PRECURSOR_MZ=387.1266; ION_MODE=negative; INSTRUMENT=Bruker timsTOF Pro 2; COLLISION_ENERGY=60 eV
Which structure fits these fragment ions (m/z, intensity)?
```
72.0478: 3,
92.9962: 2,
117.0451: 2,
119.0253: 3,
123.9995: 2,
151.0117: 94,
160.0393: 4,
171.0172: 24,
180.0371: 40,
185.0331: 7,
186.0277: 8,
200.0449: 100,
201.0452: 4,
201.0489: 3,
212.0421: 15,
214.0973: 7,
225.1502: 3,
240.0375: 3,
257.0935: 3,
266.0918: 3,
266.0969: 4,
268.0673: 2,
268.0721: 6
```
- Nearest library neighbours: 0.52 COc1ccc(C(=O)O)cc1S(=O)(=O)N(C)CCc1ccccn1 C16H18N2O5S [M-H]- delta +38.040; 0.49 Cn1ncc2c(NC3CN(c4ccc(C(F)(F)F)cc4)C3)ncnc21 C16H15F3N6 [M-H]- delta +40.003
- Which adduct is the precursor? [M+HCOO]-
- exact_mass_neutral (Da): 342.1304
- Formula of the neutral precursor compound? C15H17F3N4O2
- What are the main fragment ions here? 200.0449 C8H5F3N3-, 180.0371 C8H4F2N3-, 151.0117 C7HF2N2-
- Any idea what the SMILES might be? CNC(=O)CC1(O)CCCN(c2nc(C(F)(F)F)ccc2C#N)C1
